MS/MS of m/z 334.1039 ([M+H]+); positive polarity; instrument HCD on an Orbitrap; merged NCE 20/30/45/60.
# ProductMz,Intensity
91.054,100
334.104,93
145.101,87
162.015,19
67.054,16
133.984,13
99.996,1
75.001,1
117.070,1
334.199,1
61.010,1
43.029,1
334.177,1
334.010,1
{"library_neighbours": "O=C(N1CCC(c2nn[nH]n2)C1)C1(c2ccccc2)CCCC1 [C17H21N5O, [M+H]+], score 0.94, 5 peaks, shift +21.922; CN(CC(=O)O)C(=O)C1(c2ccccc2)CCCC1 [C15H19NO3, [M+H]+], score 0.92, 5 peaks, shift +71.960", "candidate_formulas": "C16H19N3OS2 (-1.0 ppm), C12H16FN3O7 (-1.8 ppm), C12H19ClF3NO4 (+3.5 ppm), C24H12FN (+3.7 ppm), C17H20NO2PS (+4.2 ppm); 35 CHNOPSFCl formulas within 5 ppm", "formula": "C16H19N3OS2", "name": "N-[5-(ethylsulfanyl)-1,3,4-thiadiazol-2-yl]-1-phenylcyclopentanecarboxamide", "smiles": "CCSc1nnc(NC(=O)C2(c3ccccc3)CCCC2)s1"}
